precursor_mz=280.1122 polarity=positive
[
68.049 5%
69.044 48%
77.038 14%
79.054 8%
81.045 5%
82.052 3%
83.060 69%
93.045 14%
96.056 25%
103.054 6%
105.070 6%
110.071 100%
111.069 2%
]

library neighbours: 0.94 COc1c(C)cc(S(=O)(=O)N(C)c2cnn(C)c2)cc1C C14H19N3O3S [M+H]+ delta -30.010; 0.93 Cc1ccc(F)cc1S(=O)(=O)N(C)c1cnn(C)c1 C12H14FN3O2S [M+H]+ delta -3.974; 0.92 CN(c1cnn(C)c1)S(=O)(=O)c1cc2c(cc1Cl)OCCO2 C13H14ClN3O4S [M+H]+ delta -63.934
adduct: [M+H]+
neutral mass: 279.1041
candidate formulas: C13H14F5N (+1.0 ppm), C13H17N3O2S (+2.8 ppm), C18H14FNO (-3.7 ppm), C12H19ClFNO3 (+4.2 ppm), C14H18NO3P (+8.9 ppm); 24 CHNOPSFCl formulas within 10 ppm
formula: C13H17N3O2S
precursor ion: C13H18N3O2S+
diagnostic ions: 77.038 = phenyl
groups: sulfonamide, benzene ring, pyrazole
smiles: Cc1ccc(S(=O)(=O)N(C)c2cnn(C)c2)cc1C
instrument: Bruker timsTOF Pro 2
collision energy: 60 eV
ccs: 168.2
